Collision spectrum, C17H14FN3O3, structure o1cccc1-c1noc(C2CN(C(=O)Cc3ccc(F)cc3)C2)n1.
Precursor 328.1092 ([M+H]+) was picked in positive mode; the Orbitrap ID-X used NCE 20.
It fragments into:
(55.017,1.000)
(56.049,0.081)
(84.044,0.459)
(85.028,0.076)
(109.044,0.988)
(120.055,0.076)
(121.076,0.030)
(138.067,0.052)
(149.070,0.071)
(150.066,0.045)
(163.050,0.591)
(174.067,0.043)
(192.077,0.755)
(202.066,0.045)
(220.077,0.127)
(328.109,0.682)
